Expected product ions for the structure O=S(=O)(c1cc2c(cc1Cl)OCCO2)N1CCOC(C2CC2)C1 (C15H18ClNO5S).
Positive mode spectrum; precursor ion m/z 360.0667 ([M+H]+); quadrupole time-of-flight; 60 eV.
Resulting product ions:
67.055/3
70.066/4
77.039/5
84.985/2
94.066/2
96.082/7
111.000/2
112.979/50
138.995/4
140.974/100
157.006/3
169.006/35
185.001/7
CCS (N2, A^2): 176.1
